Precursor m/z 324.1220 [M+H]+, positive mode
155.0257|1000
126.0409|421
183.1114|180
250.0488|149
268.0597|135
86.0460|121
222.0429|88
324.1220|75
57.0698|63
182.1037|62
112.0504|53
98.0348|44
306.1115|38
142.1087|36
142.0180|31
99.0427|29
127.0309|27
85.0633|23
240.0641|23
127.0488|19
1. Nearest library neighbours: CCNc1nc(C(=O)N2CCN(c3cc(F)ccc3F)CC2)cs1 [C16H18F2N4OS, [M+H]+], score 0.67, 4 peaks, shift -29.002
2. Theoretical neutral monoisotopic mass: 323.1149
3. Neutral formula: C14H18ClN5O2
4. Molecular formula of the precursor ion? C14H19ClN5O2+
5. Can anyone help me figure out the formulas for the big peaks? 268.0597 C10H11ClN5O2+, 250.0488 C10H9ClN5O+, 183.1114 C7H13N5O+, 182.1037 C7H12N5O+, 155.0257 C8H8ClO+, 126.0409 C3H4N5O+, 86.0460 CH4N5+, 57.0698 C4H9+
6. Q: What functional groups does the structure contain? amide; benzene ring; aryl chloride
7. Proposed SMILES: CCCCn1nnc(NC(=O)COc2ccc(Cl)cc2C)n1
8. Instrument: Orbitrap ID-X
9. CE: 30% (normalized)
